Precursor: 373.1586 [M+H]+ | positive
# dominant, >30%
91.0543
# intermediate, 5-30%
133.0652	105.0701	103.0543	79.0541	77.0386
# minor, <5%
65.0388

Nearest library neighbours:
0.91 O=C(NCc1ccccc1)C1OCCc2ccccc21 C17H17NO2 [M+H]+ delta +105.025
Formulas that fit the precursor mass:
C20H24N2O3S (+1.5 ppm), C15H19F3N6O2 (-2.2 ppm), C18H26FO5P (+3.0 ppm); 95 CHNOPSFCl formulas within 10 ppm
Empirical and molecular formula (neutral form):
C20H24N2O3S
The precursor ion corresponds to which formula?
C20H25N2O3S+
Informative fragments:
91.0543 = benzyl/tropylium, 77.0386 = phenyl
SMILES:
CCc1ccc(C(=O)N2CCN(S(=O)(=O)Cc3ccccc3)CC2)cc1
Which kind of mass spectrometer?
Bruker timsTOF Pro 2
Collision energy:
60 eV
CCS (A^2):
189.8
